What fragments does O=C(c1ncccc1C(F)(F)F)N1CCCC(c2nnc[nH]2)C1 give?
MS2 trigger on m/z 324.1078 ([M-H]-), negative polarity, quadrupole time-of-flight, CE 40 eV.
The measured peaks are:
m/z 324.107 ... 9 <C14H13F3N5O->, 236.093 ... 5 <C13H10N5->, 209.084 ... 3, 177.077 ... 5 <C8H9N4O->, 149.084 ... 100 <C7H9N4->, 146.022 ... 16 <C6H3F3N->, 126.018 ... 4, 120.057 ... 5 <C6H6N3->, 106.010 ... 3 <C6HFN->, 94.041 ... 7 <C4H4N3->, 82.041 ... 3 <C3H4N3->, 81.035 ... 3 <C5H5O->
CCS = 173.2
